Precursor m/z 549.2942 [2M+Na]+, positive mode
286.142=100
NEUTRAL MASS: 263.1521
FORMULA: C15H21NO3
FRAGMENTS: 286.142 C15H21NNaO3+
INSTRUMENT: Bruker timsTOF Pro 2
COLLISION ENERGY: 20/40/60 eV combined
CCS: 238.2
